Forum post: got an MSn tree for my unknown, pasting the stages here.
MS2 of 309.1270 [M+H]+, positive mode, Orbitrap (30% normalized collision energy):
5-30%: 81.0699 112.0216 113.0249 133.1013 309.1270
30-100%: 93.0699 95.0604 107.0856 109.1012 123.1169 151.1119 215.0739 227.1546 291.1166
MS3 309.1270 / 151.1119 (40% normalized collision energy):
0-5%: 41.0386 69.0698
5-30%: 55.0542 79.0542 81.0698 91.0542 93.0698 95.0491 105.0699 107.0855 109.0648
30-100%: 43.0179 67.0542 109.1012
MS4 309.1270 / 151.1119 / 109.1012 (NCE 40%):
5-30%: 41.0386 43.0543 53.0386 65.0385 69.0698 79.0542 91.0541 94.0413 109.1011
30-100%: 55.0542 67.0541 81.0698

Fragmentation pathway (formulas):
C15H21N2O3S+, minus C5H6N2O2S gives C10H15O+, minus C2H2O gives C8H13+
Based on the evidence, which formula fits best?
C15H20N2O3S
Assigned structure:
CC1(C)C2CCC1(CS(=O)(=O)Nc1ccccn1)C(=O)C2
